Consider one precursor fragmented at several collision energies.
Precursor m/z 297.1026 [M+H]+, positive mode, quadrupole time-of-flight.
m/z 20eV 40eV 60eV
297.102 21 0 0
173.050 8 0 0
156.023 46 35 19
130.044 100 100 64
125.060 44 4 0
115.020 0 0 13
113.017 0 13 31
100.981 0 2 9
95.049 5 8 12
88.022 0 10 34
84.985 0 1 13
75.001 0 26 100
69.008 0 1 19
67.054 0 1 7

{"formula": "C12H16N4O3S", "smiles": "CCc1nnc(NC(=O)NC(COC)c2ccco2)s1"}
